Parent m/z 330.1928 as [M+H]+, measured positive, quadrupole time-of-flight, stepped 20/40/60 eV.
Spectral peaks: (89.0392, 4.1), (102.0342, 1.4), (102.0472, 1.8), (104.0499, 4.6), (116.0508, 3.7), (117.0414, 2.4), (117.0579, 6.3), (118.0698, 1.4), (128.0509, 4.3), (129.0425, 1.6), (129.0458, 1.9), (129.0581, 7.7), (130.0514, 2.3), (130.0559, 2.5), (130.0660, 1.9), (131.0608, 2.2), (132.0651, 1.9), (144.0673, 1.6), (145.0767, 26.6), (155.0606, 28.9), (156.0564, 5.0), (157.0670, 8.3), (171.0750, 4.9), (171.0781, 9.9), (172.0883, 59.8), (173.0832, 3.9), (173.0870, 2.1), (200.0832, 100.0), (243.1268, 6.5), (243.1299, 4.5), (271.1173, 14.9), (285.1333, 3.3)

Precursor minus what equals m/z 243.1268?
C4H9NO
Which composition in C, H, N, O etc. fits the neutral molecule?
C17H23N5O2
What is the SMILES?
C(=O)(NC(C)C(=O)N(C)CC)c1cccc(Nc2cnn(C)c2)c1
Name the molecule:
N-ethyl-N-methyl-2-({3-[(1-methyl-1H-pyrazol-4-yl)amino]phenyl}formamido)propanamide
